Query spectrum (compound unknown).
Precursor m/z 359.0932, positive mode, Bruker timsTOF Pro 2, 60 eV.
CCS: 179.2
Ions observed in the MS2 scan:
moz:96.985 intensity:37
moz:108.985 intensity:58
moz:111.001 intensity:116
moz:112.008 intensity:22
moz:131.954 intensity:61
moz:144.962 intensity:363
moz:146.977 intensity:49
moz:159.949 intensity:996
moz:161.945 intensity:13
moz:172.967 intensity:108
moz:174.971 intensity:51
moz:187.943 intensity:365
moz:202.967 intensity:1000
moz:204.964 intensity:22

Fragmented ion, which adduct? [M+H]+
Mass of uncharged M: 358.0851
Calculated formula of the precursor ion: C16H21Cl2N2O3+
Write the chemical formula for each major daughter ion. 202.967 C8H5Cl2O2+, 187.943 C7H2Cl2O2+, 174.971 C7H5Cl2O+, 159.949 C6H2Cl2O+, 144.962 C6H3Cl2+, 131.954 C5H2Cl2+, 111.001 C6H4Cl+, 108.985 C6H2Cl+
Interpret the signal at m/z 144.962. C6H3Cl2+
Which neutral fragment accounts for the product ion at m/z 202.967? C8H16N2O
Anyone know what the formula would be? C16H20Cl2N2O3
Sum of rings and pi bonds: 7
Structural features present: amide; methoxy; tertiary amine; benzene ring; morpholine; pyrrolidine; aryl chloride
Structure, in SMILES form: COc1cc(Cl)c(Cl)cc1C(=O)N1CCC(N2CCOCC2)C1
What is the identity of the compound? 4-[1-(4,5-dichloro-2-methoxybenzoyl)pyrrolidin-3-yl]morpholine
